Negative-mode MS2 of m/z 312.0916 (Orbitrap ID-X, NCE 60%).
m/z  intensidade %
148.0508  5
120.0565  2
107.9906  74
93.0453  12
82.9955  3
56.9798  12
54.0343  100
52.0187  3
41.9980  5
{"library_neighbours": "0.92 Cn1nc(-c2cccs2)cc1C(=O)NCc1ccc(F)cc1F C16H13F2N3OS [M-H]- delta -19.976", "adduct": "[M-H]-", "candidate_formulas": "C9H18Cl2FN7 (+1.3 ppm), C15H15N5OS (-2.7 ppm), C9H14F3N5O4 (-2.9 ppm), C7H17ClFN9S (-3.6 ppm), C15H12FN5O2 (+4.4 ppm); 23 CHNOPSFCl formulas within 5 ppm", "formula": "C15H15N5OS", "diagnostic_ions": "41.9980 = cyanate", "smiles": "Cc1cc(CNC(=O)c2cc(-c3cccs3)nn2C)ncn1"}
